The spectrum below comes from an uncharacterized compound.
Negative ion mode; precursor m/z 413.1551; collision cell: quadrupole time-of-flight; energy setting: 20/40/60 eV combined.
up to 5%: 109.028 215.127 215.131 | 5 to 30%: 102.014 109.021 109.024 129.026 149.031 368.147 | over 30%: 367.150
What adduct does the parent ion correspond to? [M+HCOO]-. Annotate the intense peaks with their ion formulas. 367.150 C16H18F3N6O-; 129.026 C5H3F2N2-; 109.021 C5H2FN2-. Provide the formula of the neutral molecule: C16H19F3N6O. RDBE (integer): 9. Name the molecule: N-[6-(4-methylpiperazin-1-yl)pyridin-3-yl]-1-(2,2,2-trifluoroethyl)-1H-pyrazole-4-carboxamide. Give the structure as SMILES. CN1CCN(c2ccc(NC(=O)c3cnn(CC(F)(F)F)c3)cn2)CC1.
